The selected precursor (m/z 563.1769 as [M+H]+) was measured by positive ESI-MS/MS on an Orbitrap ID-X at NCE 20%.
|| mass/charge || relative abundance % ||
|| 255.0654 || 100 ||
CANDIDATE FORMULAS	C16H35FN2O16S (+0.9 ppm), C21H29ClF2N8O4S (+1.3 ppm), C27H30O13 (+1.7 ppm), C20H34Cl2F2N6O4S (-2.0 ppm), C26H37ClFO6PS (-4.4 ppm); 352 CHNOPSFCl formulas within 5 ppm
FORMULA	C27H30O13
FRAGMENTS	255.0654 C15H11O4+
CLASS	Flavonoids / Flavonoid glycosides
SMILES	CC1OC(OC2C(Oc3cc(O)c4c(=O)cc(-c5ccccc5)oc4c3)OC(CO)C(O)C2O)C(O)C(O)C1O
